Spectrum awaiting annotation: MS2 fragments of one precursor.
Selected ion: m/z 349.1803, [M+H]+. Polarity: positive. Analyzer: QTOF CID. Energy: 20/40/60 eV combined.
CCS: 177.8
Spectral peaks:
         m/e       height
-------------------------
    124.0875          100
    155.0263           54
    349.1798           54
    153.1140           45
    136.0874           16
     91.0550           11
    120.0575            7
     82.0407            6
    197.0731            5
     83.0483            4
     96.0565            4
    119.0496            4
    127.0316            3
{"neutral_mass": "348.1717", "formula": "C18H25ClN4O", "smiles": "CC(C)Oc1ccc(C(C)NCc2nnc3n2CCCC3)cc1Cl", "name": "{1-[3-chloro-4-(propan-2-yloxy)phenyl]ethyl}({5H,6H,7H,8H-[1,2,4]triazolo[4,3-a]pyridin-3-yl}methyl)amine"}
